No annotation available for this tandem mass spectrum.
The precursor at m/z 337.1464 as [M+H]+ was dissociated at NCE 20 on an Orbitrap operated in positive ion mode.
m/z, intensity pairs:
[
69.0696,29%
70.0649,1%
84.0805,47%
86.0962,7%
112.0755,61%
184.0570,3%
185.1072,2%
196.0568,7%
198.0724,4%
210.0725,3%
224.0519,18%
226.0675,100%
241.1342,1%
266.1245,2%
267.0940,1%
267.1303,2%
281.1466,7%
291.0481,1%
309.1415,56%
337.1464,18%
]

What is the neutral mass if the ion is [M+H]+? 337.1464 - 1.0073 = 336.1391 Da.
Neutral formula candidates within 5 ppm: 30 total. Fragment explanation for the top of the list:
C10H20N6O7 -0.7 ppm, 99%
C19H17FN4O +1.4 ppm, 98%
C16H18F2N4O2 -2.0 ppm, 99%
C11H24N6O2S2 -3.3 ppm, 99%
C11H16N10O3 -4.6 ppm, 98%
C10H20N6O7 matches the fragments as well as C16H18F2N4O2; still, the formula is C16H18F2N4O2 (-2.0 ppm, RDBE 9).
Sub-formulas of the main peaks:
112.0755 C6H10NO+, loss of C10H9F2N3O
86.0962 C5H12N+, loss of C11H7F2N3O2
84.0805 C5H10N+, loss of C11H9F2N3O2; tetrahydropyridinium (piperidine type)
69.0696 C5H9+, loss of C11H10F2N4O2
What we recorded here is [1-[4-(difluoromethoxy)phenyl]-5-methyltriazol-4-yl]-piperidin-1-ylmethanone, with formula C16H18F2N4O2 and SMILES Cc1c(C(=O)N2CCCCC2)nnn1-c1ccc(OC(F)F)cc1.
